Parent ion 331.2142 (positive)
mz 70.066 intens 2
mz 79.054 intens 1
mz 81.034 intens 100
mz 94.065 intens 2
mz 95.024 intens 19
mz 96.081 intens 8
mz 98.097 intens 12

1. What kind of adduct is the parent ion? [M+H]+
2. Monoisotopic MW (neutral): 330.2056
3. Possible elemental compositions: C17H31ClN2O2 (-1.5 ppm), C18H26N4O2 (+4.1 ppm), C15H30ClF3N2 (+5.9 ppm), C11H23FN10O (+8.8 ppm); 19 CHNOPSFCl formulas within 10 ppm
4. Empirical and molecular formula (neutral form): C18H26N4O2
5. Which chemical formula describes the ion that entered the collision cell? C18H27N4O2+
6. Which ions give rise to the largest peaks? 98.097 C6H12N+, 95.024 C4H3N2O+, 81.034 C5H5O+
7. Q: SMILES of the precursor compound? CC(C)n1nccc1C(=O)N(Cc1ccco1)C1CCN(C)CC1
8. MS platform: Bruker timsTOF Pro 2
9. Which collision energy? 60 eV
10. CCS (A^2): 178.6
